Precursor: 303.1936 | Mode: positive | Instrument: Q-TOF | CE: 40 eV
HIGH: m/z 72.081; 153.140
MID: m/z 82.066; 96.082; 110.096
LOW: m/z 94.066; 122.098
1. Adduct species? [M+H]+
2. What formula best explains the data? C15H22N6O
3. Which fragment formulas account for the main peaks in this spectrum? 153.140 C9H17N2+, 96.082 C6H10N+, 72.081 C4H10N+
4. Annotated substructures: tertiary amine; pyrrolidine
5. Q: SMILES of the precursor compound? C12CCC(CCN(C)C1)N2Cc1nnc2c(=O)n(C)ccn12
